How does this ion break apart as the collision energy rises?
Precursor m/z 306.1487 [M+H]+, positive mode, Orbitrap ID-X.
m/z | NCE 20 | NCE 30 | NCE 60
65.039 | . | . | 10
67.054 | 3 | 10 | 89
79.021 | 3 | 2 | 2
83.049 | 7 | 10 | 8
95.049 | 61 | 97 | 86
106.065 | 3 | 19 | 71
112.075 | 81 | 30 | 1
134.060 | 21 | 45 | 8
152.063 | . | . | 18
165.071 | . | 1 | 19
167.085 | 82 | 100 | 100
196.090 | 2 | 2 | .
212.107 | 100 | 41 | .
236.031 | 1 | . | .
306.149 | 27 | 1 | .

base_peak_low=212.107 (C14H14NO+); base_peak_high=167.085 (C13H11+)
Formula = C20H19NO2
Smiles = O=C(NCCc1ccoc1)C(c1ccccc1)c1ccccc1
